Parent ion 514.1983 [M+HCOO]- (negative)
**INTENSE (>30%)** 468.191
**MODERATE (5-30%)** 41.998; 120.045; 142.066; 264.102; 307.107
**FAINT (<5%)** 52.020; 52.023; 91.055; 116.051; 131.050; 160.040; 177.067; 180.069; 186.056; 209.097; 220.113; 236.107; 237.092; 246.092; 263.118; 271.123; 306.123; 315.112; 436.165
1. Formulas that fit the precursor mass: C28H27N3O4 (-0.1 ppm), C18H31ClF3N7S (-0.3 ppm), C17H35ClF3N3O4S (+2.6 ppm); 101 CHNOPSFCl formulas within 5 ppm
2. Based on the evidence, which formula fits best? C28H27N3O4
3. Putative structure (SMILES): COC(=O)C(Cc1ccccc1)NC(=O)C(Cc1c[nH]c2ccccc12)NC(=O)c1ccccc1
4. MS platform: Orbitrap ID-X, MSn scans merged into one pseudo-MS2
5. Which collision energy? NCE 15/20/40/60 merged
